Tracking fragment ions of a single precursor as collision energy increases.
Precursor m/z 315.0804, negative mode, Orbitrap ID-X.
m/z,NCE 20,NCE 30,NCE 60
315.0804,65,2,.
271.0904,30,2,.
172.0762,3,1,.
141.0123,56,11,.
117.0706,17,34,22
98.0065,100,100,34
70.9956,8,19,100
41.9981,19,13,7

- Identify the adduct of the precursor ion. [M-H]-
- Elemental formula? C16H16N2O3S
- Proposed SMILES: Cc1ncsc1C(=O)N1CC(C(=O)O)C(c2ccccc2)C1
